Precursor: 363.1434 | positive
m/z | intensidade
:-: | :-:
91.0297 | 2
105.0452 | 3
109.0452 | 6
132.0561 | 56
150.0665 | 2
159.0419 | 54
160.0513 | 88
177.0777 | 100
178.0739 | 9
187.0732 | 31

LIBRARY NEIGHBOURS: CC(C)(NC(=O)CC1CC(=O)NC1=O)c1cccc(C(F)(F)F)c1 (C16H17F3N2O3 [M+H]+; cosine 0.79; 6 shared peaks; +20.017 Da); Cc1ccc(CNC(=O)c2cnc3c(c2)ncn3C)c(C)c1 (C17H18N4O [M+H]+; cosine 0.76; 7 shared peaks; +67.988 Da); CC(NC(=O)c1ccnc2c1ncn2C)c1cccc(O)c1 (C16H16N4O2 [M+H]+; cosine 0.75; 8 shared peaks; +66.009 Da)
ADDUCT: [M+H]+
FORMULA: C18H17F3N4O
GROUPS: amide; benzene ring; pyridine; imidazole; trifluoromethyl
SMILES: n1(C)cnc2c(C(=O)NC(C)(C)c3ccc(C(F)(F)F)cc3)ccnc21
INSTRUMENT: Bruker timsTOF Pro 2
COLLISION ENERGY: 20/40/60 eV combined
CCS: 189.5
